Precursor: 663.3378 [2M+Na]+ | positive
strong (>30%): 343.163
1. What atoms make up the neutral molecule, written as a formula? C17H24N2O4
2. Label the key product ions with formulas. 343.163 C17H24N2NaO4+
3. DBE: 7
4. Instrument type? Bruker timsTOF Pro 2
5. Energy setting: 20 eV
6. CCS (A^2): 248.7
